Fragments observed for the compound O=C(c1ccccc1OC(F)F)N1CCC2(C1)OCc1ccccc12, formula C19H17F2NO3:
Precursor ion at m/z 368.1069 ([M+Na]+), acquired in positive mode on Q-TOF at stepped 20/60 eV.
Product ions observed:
- strong [>30%]: 368.110; 320.110; 306.111; 178.065; 132.056
- weak [<5%]: 119.087
